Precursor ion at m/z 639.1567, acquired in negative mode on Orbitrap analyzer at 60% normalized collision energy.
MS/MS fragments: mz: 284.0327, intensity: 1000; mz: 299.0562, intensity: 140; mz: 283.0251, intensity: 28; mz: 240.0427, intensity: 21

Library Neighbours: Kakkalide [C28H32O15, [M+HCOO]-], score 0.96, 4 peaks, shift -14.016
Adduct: [M+HCOO]-
Candidate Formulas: C27H30O15 (0.0 ppm), C32H24ClF5N4 (-4.2 ppm), C23H31ClF3N6O3PS (+4.8 ppm); 453 CHNOPSFCl formulas within 5 ppm
Formula: C27H30O15
Fragments: 299.0562 C16H11O6-; 284.0327 C15H8O6-
Np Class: Shikimates and Phenylpropanoids; Isoflavonoids
Smiles: COc1c(OC2OC(COC3OCC(O)C(O)C3O)C(O)C(O)C2O)cc2occ(-c3ccc(O)cc3)c(=O)c2c1O
Name: Tectorigenin 7-O-xylosylglucoside
